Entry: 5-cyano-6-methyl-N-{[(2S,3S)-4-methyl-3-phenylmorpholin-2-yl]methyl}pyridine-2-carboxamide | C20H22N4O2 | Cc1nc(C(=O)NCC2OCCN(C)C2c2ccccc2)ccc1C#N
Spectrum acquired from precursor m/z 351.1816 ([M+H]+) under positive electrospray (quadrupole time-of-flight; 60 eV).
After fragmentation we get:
#Ion m/z,relative abundance
90.035,15
91.055,8
115.055,6
117.046,100
131.074,5
135.056,8
144.082,12
146.097,4
CCS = 192.0
